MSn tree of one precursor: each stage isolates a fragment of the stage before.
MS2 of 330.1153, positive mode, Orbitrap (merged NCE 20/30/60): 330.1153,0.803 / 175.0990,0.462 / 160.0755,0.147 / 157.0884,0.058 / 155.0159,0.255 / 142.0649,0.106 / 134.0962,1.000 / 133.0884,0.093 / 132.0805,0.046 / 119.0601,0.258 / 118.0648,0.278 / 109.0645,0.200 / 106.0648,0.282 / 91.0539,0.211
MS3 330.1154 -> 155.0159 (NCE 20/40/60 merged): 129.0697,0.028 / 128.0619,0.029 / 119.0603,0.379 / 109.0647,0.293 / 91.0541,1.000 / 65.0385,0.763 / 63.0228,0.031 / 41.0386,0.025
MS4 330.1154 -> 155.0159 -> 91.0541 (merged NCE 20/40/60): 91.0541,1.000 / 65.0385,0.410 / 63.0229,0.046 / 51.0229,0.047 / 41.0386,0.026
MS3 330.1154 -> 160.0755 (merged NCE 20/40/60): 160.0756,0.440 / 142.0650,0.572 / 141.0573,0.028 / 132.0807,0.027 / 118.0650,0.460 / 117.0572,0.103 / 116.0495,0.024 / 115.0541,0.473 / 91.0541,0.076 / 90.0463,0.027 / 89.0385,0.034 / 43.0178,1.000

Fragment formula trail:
C18H20NO3S+ -(C11H13NO)-> C7H7O2S+ -(O2S)-> C7H7+
C18H20NO3S+ -(C8H10O2S)-> C10H10NO+
Adduct	[M+H]+
Formula	C18H19NO3S
Smiles	Cc1ccc(S(=O)(=O)CC(=O)N2c3ccccc3CC2C)cc1
